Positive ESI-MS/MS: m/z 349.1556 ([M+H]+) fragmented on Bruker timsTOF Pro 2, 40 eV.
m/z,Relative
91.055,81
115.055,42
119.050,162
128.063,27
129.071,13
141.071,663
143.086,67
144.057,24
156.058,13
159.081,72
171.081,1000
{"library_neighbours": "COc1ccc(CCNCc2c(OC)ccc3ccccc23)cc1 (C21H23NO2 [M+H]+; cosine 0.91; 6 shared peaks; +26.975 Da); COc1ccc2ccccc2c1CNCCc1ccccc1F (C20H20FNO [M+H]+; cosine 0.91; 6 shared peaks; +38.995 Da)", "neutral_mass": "348.1474", "formula": "C21H20N2O3", "fragments": "171.081 C12H11O+; 159.081 C11H11O+; 141.071 C11H9+; 119.050 C8H7O+; 91.055 C7H7+", "smiles": "COc1ccc2ccccc2c1CNC(=O)NC1COc2ccccc21"}
